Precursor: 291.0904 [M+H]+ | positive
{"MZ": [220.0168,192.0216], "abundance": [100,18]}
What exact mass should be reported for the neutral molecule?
290.0822
Which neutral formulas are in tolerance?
C15H15ClN2O2 (+3.2 ppm), C10H20F2O3S2 (+3.2 ppm), C14H15N2O3P (+3.8 ppm), C7H20Cl2N6S (-5.5 ppm), C16H10N4O2 (+9.5 ppm); 46 CHNOPSFCl formulas within 10 ppm
Give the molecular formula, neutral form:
C15H15ClN2O2
Formula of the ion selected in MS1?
C15H16ClN2O2+
Identify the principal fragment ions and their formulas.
220.0168 C11H7ClNO2+; 192.0216 C10H7ClNO+
Characteristic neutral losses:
C4H9N (pyrrolidine) to 220.0168
Inferred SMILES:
O=C(COc1ccc(Cl)c2cccnc12)N1CCCC1
Instrument:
Bruker timsTOF Pro 2
Collision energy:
20 eV
CCS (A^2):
162.3
